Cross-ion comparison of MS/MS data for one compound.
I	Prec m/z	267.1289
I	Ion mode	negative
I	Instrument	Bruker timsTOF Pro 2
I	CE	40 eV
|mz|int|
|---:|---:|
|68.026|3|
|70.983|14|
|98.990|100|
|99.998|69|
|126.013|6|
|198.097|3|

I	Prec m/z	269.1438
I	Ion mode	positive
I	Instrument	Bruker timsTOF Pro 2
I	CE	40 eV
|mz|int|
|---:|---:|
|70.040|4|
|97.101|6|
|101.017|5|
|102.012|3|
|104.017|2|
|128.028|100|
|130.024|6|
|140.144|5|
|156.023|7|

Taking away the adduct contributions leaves 268.1362 from 267.1289 as [M-H]-; 268.1365 from 269.1438 as [M+H]+.
What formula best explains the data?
C12H20N4OS
Fragmentation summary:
from the [M-H]- precursor, 126.013 C4H4N3S-; 99.998 C2H2N3S-; 98.990 C4H3OS-
Which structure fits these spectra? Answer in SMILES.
CC(Sc1nnc[nH]1)C(=O)NC1CCCCCC1
